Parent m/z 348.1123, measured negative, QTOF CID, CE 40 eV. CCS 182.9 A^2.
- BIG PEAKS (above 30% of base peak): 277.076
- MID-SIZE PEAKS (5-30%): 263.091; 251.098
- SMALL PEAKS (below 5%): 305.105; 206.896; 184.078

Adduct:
[M-H]-
Formula:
C17H20ClN3O3
Annotation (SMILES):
O=C1CCN(CC(=O)NC2(c3ccc(Cl)cc3)CCCC2)C(=O)N1
